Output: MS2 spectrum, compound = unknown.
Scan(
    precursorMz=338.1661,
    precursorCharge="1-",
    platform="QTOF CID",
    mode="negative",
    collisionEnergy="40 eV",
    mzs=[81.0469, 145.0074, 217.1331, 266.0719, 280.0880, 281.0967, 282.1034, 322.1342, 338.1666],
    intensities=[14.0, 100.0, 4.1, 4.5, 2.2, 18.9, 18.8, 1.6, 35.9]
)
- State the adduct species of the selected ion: [M-H]-
- Assigned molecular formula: C15H25N5O2S
- Which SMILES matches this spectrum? Cn1cc(S(=O)(=O)Nc2cc(C(C)(C)C)nn2C(C)(C)C)cn1
